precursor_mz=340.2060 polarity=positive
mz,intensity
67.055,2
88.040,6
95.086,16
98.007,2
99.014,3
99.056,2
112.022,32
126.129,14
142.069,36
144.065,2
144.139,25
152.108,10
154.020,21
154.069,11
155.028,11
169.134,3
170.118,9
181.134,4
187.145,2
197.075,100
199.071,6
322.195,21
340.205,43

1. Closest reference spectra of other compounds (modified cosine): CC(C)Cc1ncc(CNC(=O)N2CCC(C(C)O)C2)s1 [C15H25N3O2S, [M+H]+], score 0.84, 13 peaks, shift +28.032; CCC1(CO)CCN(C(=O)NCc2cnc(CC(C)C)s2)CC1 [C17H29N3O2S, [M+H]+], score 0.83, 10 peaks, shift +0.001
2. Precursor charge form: [M+H]+
3. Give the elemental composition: C17H29N3O2S
4. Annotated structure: CC(C)Cc1ncc(CNC(=O)N(C)CC2CCCCC2O)s1
5. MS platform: Bruker timsTOF Pro 2
6. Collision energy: 20/40/60 eV combined
7. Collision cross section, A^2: 189.0
